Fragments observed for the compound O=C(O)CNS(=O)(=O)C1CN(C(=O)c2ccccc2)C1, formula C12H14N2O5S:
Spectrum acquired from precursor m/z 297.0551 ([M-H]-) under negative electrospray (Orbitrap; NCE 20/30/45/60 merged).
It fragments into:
63.962 42 O2S-
64.970 11 HO2S-
72.009 22 C2H2NO2-
120.045 23 C7H6NO-
133.066 13 C9H9O-
160.077 100 C10H10NO-
224.039 79 C10H10NO3S-
297.055 72 C12H13N2O5S-
